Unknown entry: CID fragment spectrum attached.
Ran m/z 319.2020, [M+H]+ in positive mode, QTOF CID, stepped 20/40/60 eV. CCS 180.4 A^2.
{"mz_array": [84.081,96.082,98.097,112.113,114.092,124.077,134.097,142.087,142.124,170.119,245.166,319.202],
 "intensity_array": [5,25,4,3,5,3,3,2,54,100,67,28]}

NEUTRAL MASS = 318.1943
PRECURSOR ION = C18H27N2O3+
NEUTRAL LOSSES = C3H6O2 (C3H6O2 (methyl acetate or propionic acid)) to 245.166
FORMULA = C18H26N2O3
RDBE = 7
GROUPS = ester; amide; tertiary amine; benzene ring; pyrrolidine
SMILES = CCOC(=O)C1(C)CCCN1CC(=O)Nc1cc(C)cc(C)c1
